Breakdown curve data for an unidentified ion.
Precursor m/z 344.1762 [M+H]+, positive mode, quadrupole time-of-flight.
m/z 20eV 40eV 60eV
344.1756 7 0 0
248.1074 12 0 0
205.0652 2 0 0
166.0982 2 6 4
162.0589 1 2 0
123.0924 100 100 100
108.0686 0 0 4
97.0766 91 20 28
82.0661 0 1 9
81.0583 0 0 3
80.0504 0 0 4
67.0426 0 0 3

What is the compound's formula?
C14H25N5O3S
Give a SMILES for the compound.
Cc1c(C(C)NC(=O)NC2CCN(S(C)(=O)=O)CC2)cnn1C
